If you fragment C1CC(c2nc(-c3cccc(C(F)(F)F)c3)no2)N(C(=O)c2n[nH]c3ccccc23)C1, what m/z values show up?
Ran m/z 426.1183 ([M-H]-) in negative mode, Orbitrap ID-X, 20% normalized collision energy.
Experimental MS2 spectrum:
high (> 30 %)	212.082 [C12H10N3O-] 426.118 [C21H15F3N5O2-]
mid (5–30 %)	41.998 [CNO-] 117.045 [C7H5N2-] 142.040 [C8H4N3-] 161.035 184.087 [C11H10N3-]
low (≤ 5 %)	265.059
